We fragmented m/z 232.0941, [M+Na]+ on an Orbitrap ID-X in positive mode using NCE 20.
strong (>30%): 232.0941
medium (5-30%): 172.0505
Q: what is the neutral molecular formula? C11H15NO3. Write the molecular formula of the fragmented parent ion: C11H15NNaO3+. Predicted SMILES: N1(C(=O)C2CC2)C2CCC(C2)C1C(=O)O.
